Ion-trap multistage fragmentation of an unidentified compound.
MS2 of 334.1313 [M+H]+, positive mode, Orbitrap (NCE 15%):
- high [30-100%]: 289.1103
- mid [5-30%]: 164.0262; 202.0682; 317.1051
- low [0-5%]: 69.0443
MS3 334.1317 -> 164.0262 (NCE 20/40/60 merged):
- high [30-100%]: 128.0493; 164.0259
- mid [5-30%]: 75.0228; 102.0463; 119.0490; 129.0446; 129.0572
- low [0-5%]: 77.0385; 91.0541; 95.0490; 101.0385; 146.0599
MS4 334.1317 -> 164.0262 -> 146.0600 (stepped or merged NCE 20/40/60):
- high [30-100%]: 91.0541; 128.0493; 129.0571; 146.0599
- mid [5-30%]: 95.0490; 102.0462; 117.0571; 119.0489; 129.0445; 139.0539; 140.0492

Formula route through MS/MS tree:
C17H21ClN3O2+ -(C8H14N2O2)-> C9H7ClN+
- Determine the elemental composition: C17H20ClN3O2
- Proposed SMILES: NC(=O)C1(NC(=O)Cn2ccc3ccc(Cl)cc32)CCCCC1
- Identify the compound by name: 1-[2-(6-chloro-1H-indol-1-yl)acetamido]cyclohexane-1-carboxamide
